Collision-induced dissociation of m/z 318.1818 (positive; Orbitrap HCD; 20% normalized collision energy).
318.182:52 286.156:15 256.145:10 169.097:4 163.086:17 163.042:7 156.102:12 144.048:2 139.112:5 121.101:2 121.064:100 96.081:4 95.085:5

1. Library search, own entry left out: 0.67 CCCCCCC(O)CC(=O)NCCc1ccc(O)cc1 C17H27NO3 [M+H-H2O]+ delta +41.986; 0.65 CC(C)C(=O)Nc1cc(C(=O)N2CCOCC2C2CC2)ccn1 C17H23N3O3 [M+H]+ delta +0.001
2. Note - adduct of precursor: [M+H]+
3. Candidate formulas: C9H25ClFN7O2 (+0.9 ppm), C17H23N3O3 (+1.8 ppm), C15H25F2N3S (+2.5 ppm), C13H27F3NO2P (+4.3 ppm); 12 CHNOPSFCl formulas within 5 ppm
4. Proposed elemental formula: C17H23N3O3
5. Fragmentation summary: 286.156 C16H20N3O2+; 163.086 C9H11N2O+; 121.064 C8H9O+
6. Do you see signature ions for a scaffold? 121.064 = methoxybenzyl
7. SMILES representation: COCC1(c2nc(Cc3ccc(OC)cc3)no2)CCNCC1
